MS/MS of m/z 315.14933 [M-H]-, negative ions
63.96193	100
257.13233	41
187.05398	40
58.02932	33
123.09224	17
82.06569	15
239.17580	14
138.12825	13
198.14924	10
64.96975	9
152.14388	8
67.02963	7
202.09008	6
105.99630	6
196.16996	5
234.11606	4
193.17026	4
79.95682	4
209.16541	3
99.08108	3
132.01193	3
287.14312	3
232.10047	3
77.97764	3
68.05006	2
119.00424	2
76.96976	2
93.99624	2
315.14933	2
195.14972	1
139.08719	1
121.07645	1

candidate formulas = C13H24N4O3S (-1.0 ppm), C11H18F2N8O (-1.8 ppm), C13H22ClFN6 (-3.9 ppm), C14H25N2O4P (+4.5 ppm); 17 CHNOPSFCl formulas within 5 ppm
formula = C13H24N4O3S
fragments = 138.12825 C9H16N-; 82.06569 C5H8N-; 63.96193 O2S-
smiles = CCC(CC)C1CC(NS(=O)(=O)c2cn(C)nn2)CCO1
instrument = Orbitrap ID-X
collision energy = NCE 30%
